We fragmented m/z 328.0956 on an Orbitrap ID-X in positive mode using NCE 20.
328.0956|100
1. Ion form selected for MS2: [M+H]+
2. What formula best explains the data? C16H14ClN5O
3. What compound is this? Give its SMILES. CCn1ccc(C(=O)Nc2cnc(-c3cccc(Cl)c3)nc2)n1
